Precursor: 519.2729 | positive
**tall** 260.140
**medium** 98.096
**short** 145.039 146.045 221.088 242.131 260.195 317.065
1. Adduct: [2M+H]+
2. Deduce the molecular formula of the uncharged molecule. C14H17N3O2
3. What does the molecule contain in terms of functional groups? amide; alcohol; pyridine; piperidine
4. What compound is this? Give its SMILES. CC1C(O)CCCN1C(=O)c1cc2cccnc2[nH]1
5. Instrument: Bruker timsTOF Pro 2
6. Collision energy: 40 eV
7. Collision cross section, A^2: 212.7
